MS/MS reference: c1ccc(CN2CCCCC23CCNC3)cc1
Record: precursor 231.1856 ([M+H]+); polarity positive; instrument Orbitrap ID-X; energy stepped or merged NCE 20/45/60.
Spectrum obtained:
+++ (>30%): [91.054,231.186]
++ (5-30%): [124.112,203.154,214.159]
+ (<5%): [202.159,96.080,186.128,122.096,120.081,65.038]
